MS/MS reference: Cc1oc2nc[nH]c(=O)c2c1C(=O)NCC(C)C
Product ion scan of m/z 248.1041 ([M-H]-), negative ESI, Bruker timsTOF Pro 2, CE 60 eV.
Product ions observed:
m/z (Th),int,ion
76.0192,178,
78.0107,73,
78.0353,205,
79.0186,999,
92.9980,447,
105.0463,40,C6H5N2-
106.0296,77,
119.0254,76,C6H3N2O-
120.0087,32,C6H2NO2-
147.0195,247,C7H3N2O2-
148.0273,104,C7H4N2O2-
149.0352,30,C7H5N2O2-
161.0360,35,C8H5N2O2-
